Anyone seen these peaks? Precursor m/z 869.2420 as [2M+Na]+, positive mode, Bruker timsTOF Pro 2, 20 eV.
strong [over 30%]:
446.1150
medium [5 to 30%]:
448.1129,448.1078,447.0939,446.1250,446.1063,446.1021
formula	C22H21N3O4S
